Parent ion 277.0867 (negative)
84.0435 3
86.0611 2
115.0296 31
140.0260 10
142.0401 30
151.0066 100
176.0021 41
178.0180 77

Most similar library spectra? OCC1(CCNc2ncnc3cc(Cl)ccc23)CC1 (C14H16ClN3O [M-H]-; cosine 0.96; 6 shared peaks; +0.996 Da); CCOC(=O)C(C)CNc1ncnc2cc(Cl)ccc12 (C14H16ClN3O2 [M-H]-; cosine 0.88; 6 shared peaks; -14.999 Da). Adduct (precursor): [M-H]-. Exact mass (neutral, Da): 278.0934. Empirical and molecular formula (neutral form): C13H15ClN4O. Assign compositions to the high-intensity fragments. 178.0180 C8H5ClN3-, 176.0021 C8H3ClN3-, 142.0401 C8H4N3-, 140.0260 C8H2N3-. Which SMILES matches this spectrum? CC(C)(CNc1ncnc2cc(Cl)ccc12)C(N)=O. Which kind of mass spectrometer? Bruker timsTOF Pro 2. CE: 60 eV. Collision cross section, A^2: 163.0.
